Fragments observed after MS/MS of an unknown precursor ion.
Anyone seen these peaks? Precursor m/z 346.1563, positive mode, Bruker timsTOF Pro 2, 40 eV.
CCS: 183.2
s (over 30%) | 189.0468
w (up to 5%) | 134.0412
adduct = [M+H]+
fragments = 189.0468 C10H6FN2O+
formula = C18H20FN3O3
rdbe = 10
smiles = O=C(O)CC1CCCN(C(=O)c2ccn(-c3ccc(F)cc3)n2)CC1
